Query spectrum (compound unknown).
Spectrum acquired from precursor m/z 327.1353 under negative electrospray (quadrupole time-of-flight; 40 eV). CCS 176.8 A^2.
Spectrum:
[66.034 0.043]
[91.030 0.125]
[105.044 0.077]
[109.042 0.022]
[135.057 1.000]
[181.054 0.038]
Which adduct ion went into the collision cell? [M-H]-. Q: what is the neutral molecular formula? C18H20N2O4. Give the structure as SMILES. O=C(O)C1CN(C(=O)c2cccn2CCc2ccccc2)CCO1.
